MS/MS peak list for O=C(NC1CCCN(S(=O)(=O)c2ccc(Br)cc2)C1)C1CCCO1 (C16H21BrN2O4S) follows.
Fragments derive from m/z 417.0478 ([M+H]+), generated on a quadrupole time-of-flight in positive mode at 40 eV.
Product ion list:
Strong (>30%): 71.0501 [C4H7O+], 154.9495 [C6H4Br+], 218.9119 [C6H4BrO2S+], 247.9379 [C7H7BrNO2S+], 301.9857 [C11H13BrNO2S+]
Medium (5-30%): 182.9554, 319.0108 [C11H16BrN2O2S+]
Weak (<5%): 82.0658 [C5H8N+], 83.0739 [C5H9N+], 112.0904, 302.9054
